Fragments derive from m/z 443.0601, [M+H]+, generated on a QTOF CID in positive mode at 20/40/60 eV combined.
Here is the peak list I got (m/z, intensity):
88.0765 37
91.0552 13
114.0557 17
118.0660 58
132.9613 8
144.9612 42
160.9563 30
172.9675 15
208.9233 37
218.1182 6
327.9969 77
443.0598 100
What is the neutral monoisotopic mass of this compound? 442.0521. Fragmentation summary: 327.9969 C14H12Cl2NO2S+; 144.9612 C6H3Cl2+; 118.0660 C8H8N+. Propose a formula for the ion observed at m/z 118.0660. C8H8N+. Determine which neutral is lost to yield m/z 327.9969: C5H9NO2. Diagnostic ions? 91.0552 = benzyl/tropylium. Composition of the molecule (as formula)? C19H20Cl2N2O4S. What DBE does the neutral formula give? 10. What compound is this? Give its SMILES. O=C(C(Cc1ccccc1)NS(=O)(=O)c1c(Cl)cccc1Cl)N1CCOCC1.
